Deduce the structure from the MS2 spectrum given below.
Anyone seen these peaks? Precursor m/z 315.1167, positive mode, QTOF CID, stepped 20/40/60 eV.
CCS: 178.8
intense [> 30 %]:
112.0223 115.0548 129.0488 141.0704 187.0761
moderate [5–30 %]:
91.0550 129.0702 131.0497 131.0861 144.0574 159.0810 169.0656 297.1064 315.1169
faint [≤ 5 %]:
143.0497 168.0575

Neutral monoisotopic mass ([M+H]+): 315.1167 - 1.0073 = 314.1094 Da
Elemental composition C17H18N2O2S (+1.7 ppm, RDBE 10), picked from 53 formulas within 10 ppm.
So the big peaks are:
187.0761 C12H11O2+, loss of C5H8N2S
159.0810 C11H11O+, loss of C6H8N2OS
144.0574 C10H8O+, loss of C7H11N2OS
141.0704 C11H9+, loss of C6H10N2O2S
129.0488 C5H9N2S+, loss of C12H10O2
115.0548 C9H7+, loss of C8H12N2O2S
112.0223 C5H6NS+, loss of C12H13NO2
Putative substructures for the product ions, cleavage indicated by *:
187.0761 *C(=O)C1CC12CCOc1ccccc12
159.0810 *C1CC12CCOc1ccccc12
144.0574 *CC1(*)CCOc2ccccc21
129.0488 *NCc1ncc(C)s1
Answer: N-[(5-methyl-1,3-thiazol-2-yl)methyl]-2,3-dihydrospiro[1-benzopyran-4,1'-cyclopropane]-3'-carboxamide; C17H18N2O2S; Cc1cnc(CNC(=O)C2CC23CCOc2ccccc23)s1
